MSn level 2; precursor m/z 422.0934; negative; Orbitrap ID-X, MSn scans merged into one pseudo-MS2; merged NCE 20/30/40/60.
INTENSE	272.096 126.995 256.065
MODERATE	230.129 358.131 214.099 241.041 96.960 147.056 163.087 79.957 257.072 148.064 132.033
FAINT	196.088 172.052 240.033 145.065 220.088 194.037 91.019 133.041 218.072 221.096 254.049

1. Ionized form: [M-H]-
2. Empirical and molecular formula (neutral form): C19H22ClN3O4S
3. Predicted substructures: amide, aniline nitrogen, sulfonamide, benzene ring, aryl chloride
4. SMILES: Cc1cc2c(cc1NC(=O)C(C)(C)Oc1ccc(Cl)cc1)N(C)S(=O)(=O)N2C
